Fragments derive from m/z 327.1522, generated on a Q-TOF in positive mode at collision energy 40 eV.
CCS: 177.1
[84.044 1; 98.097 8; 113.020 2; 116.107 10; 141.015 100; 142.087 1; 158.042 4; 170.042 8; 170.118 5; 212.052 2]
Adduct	[M+H]+
Formula	C16H20F2N2O3
Groups	amide; benzene ring; morpholine; aryl fluoride
Smiles	CC1CN(C(=O)CCNC(=O)c2ccc(F)cc2F)CC(C)O1
